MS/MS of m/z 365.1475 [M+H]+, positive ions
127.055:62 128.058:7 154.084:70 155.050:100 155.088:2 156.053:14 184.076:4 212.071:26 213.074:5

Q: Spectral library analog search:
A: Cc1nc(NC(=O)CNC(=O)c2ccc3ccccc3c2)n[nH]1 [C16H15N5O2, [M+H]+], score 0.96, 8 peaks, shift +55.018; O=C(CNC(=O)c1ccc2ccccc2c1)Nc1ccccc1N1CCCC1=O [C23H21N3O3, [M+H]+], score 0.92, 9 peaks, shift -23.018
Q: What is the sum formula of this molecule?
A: C19H19F3N2O2
Q: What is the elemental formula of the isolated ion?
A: C19H20F3N2O2+
Q: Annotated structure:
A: O=C(NCC(=O)N1CCCC(C(F)(F)F)C1)c1ccc2ccccc2c1
Q: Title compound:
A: N-{2-oxo-2-[3-(trifluoromethyl)piperidin-1-yl]ethyl}naphthalene-2-carboxamide
Q: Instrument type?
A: Bruker timsTOF Pro 2
Q: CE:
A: 20/40/60 eV combined
Q: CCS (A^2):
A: 183.6
